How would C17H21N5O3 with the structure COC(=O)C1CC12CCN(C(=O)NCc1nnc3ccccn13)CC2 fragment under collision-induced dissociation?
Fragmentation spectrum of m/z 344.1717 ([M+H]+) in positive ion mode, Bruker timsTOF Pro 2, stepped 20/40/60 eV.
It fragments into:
> 30 %	132.0565 [C7H6N3+] 170.1185 [C9H16NO2+] 175.0625 [C8H7N4O+]
5–30 %	78.0350 [C5H4N+] 344.1731 [C17H22N5O3+]
≤ 5 %	77.0394 [C6H5+] 93.0707 [C7H9+] 120.0564 [C6H6N3+] 138.0919 [C8H12NO+]
CCS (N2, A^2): 175.2
